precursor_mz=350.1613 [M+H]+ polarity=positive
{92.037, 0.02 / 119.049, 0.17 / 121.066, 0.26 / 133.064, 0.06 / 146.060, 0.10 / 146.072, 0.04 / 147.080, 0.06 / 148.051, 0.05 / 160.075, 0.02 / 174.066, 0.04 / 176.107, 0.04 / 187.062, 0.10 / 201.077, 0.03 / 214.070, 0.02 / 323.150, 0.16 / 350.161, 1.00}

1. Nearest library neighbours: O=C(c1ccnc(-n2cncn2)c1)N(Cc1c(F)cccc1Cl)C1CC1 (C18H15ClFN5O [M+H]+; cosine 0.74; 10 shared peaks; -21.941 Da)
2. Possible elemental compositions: C10H21FN9O2P (+0.1 ppm), C19H19N5O2 (+0.4 ppm), C16H23ClF3N3 (+2.2 ppm), C8H22ClF2N9O2 (-3.7 ppm), C14H27F4NS2 (+5.5 ppm); 52 CHNOPSFCl formulas within 10 ppm
3. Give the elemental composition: C19H19N5O2
4. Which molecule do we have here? N-cyclopropyl-N-[(4-methoxyphenyl)methyl]-6-(1H-1,2,4-triazol-1-yl)pyridine-3-carboxamide
5. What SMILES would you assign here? COc1ccc(CN(C(=O)c2ccc(-n3cncn3)nc2)C2CC2)cc1
6. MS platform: Bruker timsTOF Pro 2
7. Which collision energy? 20/40/60 eV combined
8. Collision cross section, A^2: 196.2
